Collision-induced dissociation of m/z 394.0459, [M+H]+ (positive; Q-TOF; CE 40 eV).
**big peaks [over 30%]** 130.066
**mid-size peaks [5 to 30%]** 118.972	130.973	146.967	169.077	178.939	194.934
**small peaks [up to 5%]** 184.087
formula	C17H16ClN3O2S2
smiles	Cc1cc(S(=O)(=O)N2CC(n3ccnc3)Cc3ccccc32)sc1Cl
